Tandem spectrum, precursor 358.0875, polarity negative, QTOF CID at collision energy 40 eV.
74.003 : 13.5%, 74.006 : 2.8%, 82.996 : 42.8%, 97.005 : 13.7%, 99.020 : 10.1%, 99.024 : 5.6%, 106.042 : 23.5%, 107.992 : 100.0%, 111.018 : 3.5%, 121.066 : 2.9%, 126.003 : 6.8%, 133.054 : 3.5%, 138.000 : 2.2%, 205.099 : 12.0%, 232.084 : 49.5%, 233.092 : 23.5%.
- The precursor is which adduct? [M-H]-
- Formula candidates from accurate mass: C17H17N3O4S (+2.2 ppm), C23H12F3N (+7.2 ppm), C17H14FN3O5 (+8.4 ppm), C13H21Cl2F2N3O2 (-8.7 ppm); 103 CHNOPSFCl formulas within 10 ppm
- Formula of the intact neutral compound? C17H17N3O4S
- What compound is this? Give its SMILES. COc1ccc(CCNC(=O)Cn2nc(-c3cccs3)oc2=O)cc1
